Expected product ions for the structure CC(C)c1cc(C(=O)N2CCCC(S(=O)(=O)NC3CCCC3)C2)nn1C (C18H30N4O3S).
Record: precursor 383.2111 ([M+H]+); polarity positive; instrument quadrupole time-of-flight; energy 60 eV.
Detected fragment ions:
{108.069, 7.6} <C6H8N2+> | {136.064, 12.7} <C7H8N2O+> | {151.087, 100.0} <C8H11N2O+>
